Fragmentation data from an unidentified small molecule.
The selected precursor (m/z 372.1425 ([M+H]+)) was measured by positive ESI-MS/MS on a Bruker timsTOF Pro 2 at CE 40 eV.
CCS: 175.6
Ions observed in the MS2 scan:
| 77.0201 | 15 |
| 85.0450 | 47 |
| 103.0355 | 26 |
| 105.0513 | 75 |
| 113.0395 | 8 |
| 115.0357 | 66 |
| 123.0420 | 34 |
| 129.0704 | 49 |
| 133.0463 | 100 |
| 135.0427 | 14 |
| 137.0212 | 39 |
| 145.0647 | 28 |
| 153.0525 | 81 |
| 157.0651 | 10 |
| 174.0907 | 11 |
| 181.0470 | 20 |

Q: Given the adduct [M+H]+, what is the neutral mass? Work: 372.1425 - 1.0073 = 371.1352 Da.
Mass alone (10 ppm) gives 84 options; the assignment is C18H20F3NO4, error +2.1 ppm, RDBE 8.
Fragment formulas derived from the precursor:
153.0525 C6H8F3O+, loss of C12H13NO3
137.0212 C5H4F3O+, loss of C13H17NO3
133.0463 C6H7F2O+, loss of C12H14FNO3
129.0704 C10H9+, loss of C8H12F3NO4
123.0420 C5H6F3+, loss of C13H15NO4
115.0357 C6H5F2+, loss of C12H16FNO4
105.0513 C5H7F2+, loss of C13H14FNO4
Compound: OC(=O)C1CN(C(=O)C2(C(F)(F)F)CCOCC2)CC1c1ccccc1; Formula: C18H20F3NO4
